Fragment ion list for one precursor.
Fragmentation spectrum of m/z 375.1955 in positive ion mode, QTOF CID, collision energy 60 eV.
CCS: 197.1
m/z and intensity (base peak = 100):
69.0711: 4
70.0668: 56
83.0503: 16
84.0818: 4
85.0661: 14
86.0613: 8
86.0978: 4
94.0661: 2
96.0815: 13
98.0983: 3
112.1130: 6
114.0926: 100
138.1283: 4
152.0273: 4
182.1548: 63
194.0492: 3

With [M+H]+ as the ion type, we get M = 375.1955 - 1.0073 = 374.1882.
Taking C20H27ClN4O from the 72 candidates at 10 ppm (+2.4 ppm error, RDBE 9).
Which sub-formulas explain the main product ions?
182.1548 C11H20NO+, loss of C9H8ClN3
114.0926 C6H12NO+, loss of C14H16ClN3
112.1130 C7H14N+, loss of C13H14ClN3O
96.0815 C6H10N+, loss of C14H18ClN3O
85.0661 C5H9O+, loss of C15H19ClN4
83.0503 C5H7O+, loss of C15H21ClN4
70.0668 C4H8N+, loss of C16H20ClN3O
Match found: C20H27ClN4O / Cn1c(CN(CC2CCCO2)C2CCCC2)nnc1-c1ccc(Cl)cc1
Note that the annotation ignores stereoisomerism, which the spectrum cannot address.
